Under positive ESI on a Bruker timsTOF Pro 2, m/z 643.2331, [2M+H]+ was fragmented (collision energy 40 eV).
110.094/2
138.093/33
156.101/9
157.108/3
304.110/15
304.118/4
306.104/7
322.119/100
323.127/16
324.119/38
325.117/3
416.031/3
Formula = C17H20ClNO3
Fragments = 322.119 C17H21ClNO3+; 157.108 C8H15NO2+; 156.101 C8H14NO2+
Smiles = O=C(O)C1CC12CCN(C(=O)CCc1ccccc1Cl)CC2
